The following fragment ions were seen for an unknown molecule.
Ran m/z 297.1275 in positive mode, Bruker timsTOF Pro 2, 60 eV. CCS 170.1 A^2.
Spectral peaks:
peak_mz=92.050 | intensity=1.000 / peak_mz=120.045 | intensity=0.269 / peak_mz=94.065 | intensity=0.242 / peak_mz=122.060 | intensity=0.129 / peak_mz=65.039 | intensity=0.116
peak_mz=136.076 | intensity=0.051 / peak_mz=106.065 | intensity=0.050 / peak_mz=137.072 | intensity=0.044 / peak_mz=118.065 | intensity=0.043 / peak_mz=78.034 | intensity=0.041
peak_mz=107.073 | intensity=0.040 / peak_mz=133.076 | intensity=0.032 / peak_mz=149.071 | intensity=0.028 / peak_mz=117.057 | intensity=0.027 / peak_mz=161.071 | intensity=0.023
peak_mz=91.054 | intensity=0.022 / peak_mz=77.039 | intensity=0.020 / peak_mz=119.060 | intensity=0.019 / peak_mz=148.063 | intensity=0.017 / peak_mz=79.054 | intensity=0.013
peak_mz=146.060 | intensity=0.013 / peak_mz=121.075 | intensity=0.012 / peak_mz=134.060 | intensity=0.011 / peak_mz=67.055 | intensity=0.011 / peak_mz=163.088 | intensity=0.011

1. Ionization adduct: [M+H]+
2. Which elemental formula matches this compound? C14H20N2O3S
3. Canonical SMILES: CCCN(C(=O)c1ccc(C)nc1)C1CCS(=O)(=O)C1
4. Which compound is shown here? N-(1,1-dioxo-1lambda6-thiolan-3-yl)-6-methyl-N-propylpyridine-3-carboxamide
